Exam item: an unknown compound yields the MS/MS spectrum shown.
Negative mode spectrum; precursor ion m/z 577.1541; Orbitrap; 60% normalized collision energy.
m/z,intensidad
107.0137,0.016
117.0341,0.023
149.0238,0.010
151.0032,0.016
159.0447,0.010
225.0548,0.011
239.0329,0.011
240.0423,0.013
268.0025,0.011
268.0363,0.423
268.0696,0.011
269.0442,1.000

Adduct [M-H]- -> M = 577.1541 + 1.0073 = 578.1614 Da
Filtering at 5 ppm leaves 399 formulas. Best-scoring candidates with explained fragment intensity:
C28H32Cl2F4O4 0.0 ppm, 100%
C25H29F3O12 +0.5 ppm, 100%
C27H30O14 -3.8 ppm, 99%
Fragment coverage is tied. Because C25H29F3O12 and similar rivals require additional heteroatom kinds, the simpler C27H30O14 is chosen (-3.8 ppm; RDBE 13).
Fragments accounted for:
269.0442 C15H9O5-, loss of C12H20O9
268.0363 C15H8O5-, loss of C12H21O9
Classification: Phenylpropanoids and polyketides > Flavonoids > Flavonoid glycosides
The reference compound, CC1OC(Oc2ccc(-c3cc(=O)c4c(O)cc(OC5OC(CO)C(O)C(O)C5O)cc4o3)cc2)C(O)C(O)C1O, has the formula C27H30O14.
